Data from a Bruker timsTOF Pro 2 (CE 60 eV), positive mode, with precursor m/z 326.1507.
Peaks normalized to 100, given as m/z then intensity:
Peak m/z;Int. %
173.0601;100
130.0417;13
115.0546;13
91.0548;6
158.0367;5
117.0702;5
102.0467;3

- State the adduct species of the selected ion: [M+H]+
- Proposed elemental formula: C18H19N3O3
- What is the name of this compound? 5-ethyl-N-[3-(2-oxo-1,2-dihydropyrimidin-1-yl)propyl]-1-benzofuran-3-carboxamide
- Inferred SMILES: n1(CCCNC(=O)c2coc3ccc(CC)cc23)cccnc1=O
